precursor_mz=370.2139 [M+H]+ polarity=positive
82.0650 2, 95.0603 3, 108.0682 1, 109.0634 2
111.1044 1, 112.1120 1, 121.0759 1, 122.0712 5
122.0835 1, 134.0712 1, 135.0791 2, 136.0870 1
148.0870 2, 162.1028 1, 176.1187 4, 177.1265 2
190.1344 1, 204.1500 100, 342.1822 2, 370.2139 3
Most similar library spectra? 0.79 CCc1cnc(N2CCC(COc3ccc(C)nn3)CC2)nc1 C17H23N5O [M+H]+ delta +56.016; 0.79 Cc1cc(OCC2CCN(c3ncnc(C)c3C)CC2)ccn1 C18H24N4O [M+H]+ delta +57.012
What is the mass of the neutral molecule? 369.2052
Possible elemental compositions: C11H25F6N7 (-2.5 ppm), C19H24FN7 (-3.0 ppm), C13H32ClN7OS (-3.1 ppm), C21H27N3O3 (+3.7 ppm), C17H33ClFNO4 (-4.3 ppm); 23 CHNOPSFCl formulas within 5 ppm
Molecular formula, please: C21H27N3O3
Q: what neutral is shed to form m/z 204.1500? C9H10O3
Which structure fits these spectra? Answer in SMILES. CCOC(=O)c1ccc(OCCC2CCN(c3ccc(C)nn3)CC2)cc1
What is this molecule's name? Pirodavir
MS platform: Orbitrap ID-X
Which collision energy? 45% (normalized)
